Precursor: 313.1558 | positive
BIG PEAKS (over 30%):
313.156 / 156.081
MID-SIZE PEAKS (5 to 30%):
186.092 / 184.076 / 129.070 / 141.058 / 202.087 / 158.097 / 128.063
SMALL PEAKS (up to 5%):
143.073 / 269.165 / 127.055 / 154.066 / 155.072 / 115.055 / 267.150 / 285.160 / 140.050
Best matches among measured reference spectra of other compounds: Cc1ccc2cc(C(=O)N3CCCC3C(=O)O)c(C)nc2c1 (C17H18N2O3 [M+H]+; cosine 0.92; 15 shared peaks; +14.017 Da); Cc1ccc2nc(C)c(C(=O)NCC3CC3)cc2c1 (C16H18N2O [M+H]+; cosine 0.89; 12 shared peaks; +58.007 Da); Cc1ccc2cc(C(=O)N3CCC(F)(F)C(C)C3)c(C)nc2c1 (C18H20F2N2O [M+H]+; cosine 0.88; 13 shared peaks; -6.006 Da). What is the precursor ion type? [M+H]+. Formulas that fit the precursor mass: C8H21FN8O2S (-2.2 ppm), C18H20N2O3 (+3.6 ppm), C15H24ClF3O (+5.6 ppm), C15H24N2O3S (-7.2 ppm); 36 CHNOPSFCl formulas within 10 ppm. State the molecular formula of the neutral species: C18H20N2O3. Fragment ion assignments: 186.092 C12H12NO+, 184.076 C12H10NO+, 158.097 C11H12N+, 156.081 C11H10N+, 143.073 C10H9N+, 141.058 C10H7N+. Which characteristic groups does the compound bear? carboxylic acid; amide; benzene ring; pyridine; piperidine. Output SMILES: Cc1ccc2nc(C)c(C(=O)N3CCCCC3C(=O)O)cc2c1. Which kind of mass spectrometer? Bruker timsTOF Pro 2. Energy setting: 20/40/60 eV combined. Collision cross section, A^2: 175.8.
